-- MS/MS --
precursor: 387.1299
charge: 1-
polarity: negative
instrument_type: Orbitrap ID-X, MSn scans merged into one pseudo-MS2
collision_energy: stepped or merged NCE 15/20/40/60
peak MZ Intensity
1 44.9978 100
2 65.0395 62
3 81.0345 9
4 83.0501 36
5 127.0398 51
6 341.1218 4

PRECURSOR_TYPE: [M+HCOO]-
Which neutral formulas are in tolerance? C11H19N8O3P (-0.2 ppm), C16H22O8 (+0.7 ppm), C10H20F6N4S (+1.2 ppm), C8H17F3N10S (+1.9 ppm), C16H26Cl2F2O (-3.4 ppm); 32 CHNOPSFCl formulas within 5 ppm
Neutral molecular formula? C16H22O8
Fragment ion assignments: 127.0398 C6H7O3-; 83.0501 C5H7O-; 81.0345 C5H5O-; 65.0395 C5H5-; 44.9978 CHO2-
Which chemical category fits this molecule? Tricarboxylic acids and derivatives
Structural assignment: CC(=O)OC(C)C(C=CC(O)C(O)C1CC=CC(=O)O1)OC(C)=O
In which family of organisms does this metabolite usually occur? Lamiaceae
